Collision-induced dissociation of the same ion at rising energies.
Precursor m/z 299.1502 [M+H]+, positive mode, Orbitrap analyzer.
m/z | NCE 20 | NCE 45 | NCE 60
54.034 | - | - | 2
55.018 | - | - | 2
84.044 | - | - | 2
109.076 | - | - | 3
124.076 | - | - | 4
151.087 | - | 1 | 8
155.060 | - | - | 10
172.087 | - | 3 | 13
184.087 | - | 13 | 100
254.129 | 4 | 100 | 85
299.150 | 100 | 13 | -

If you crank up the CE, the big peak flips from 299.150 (C16H19N4O2+) to 184.087 (C11H10N3+).
FRAGMENTS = 254.129 C15H16N3O+, 184.087 C11H10N3+, 172.087 C10H10N3+, 155.060 C10H7N2+
FORMULA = C16H18N4O2
SMILES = NC(=O)C1(O)CCN(c2ccnc(-c3ccccc3)n2)CC1
